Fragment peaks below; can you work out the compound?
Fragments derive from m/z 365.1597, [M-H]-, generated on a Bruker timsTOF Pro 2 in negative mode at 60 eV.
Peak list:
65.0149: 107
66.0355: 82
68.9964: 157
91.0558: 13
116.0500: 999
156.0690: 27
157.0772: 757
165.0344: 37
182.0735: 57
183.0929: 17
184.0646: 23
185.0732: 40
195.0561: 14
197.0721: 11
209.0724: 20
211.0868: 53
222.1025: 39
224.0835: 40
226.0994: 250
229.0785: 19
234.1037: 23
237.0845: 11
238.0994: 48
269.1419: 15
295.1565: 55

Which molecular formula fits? C18H21F3N4O. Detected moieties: amide; tertiary amine; benzene ring; piperazine; pyrazole; trifluoromethyl. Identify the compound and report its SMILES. CC(N1CCN(C(=O)c2cc(Cc3ccccc3)n[nH]2)CC1)C(F)(F)F.
